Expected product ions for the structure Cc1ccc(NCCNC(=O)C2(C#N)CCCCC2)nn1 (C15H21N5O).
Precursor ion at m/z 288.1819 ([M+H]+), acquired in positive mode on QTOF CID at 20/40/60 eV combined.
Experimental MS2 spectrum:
pk 79.0544 0.05 C6H7+
pk 81.0699 0.22 C6H9+
pk 98.0601 0.06
pk 108.0809 0.08 C7H10N+
pk 110.0715 0.32 C5H8N3+
pk 136.0874 0.20 C7H10N3+
pk 152.1075 0.09 C9H14NO+
pk 179.1185 0.25 C10H15N2O+
pk 270.1715 0.04 C15H20N5+
pk 288.1824 1.00 C15H22N5O+
CCS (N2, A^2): 175.1
